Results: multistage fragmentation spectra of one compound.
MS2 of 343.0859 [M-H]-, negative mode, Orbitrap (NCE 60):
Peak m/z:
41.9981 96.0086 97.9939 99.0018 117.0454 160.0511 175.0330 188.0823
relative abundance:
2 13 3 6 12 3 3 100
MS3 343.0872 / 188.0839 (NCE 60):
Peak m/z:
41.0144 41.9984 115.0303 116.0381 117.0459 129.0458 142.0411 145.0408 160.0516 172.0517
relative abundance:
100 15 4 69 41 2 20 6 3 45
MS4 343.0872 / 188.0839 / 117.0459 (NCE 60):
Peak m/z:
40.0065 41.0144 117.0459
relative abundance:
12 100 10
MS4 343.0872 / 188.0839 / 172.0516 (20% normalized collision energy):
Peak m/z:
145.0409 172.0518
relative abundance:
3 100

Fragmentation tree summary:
C16H15N4O3S-, minus C6H5NO2S gives C10H10N3O-, minus CH4 gives C9H6N3O-
Molecular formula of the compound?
C16H16N4O3S
Molecular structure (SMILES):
C1C(=O)NC(=O)C1N(CC)C(=O)c1cccc(Nc2nccs2)c1
